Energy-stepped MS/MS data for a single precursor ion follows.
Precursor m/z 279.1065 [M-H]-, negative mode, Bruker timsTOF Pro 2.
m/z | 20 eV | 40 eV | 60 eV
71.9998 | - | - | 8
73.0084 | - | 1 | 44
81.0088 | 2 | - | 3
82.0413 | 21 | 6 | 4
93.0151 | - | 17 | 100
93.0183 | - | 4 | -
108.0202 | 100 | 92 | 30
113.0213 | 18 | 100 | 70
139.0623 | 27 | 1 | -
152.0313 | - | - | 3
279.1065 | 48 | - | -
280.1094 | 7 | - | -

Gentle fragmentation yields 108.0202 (C4H2N3O-) as the main ion, while stronger fragmentation makes 93.0151 (C6H2F-) the main ion.
FORMULA: C13H14F2N4O
SMILES: CC(c1ccc(F)c(F)c1)N(C)C(=O)Nc1cn[nH]c1
